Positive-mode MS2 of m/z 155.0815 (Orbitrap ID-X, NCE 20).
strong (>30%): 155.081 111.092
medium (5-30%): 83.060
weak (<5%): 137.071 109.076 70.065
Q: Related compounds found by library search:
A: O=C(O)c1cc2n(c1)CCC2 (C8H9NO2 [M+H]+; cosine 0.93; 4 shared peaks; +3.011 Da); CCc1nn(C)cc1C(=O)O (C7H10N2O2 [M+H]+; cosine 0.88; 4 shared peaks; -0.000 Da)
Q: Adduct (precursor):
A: [M+H]+
Q: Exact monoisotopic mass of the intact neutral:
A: 154.0742
Q: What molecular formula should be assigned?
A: C7H10N2O2
Q: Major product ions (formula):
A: 111.092 C6H11N2+; 83.060 C4H7N2+
Q: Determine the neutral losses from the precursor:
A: CO2 (carbon dioxide) to 111.092
Q: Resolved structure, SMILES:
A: CCc1c(C(=O)O)cnn1C
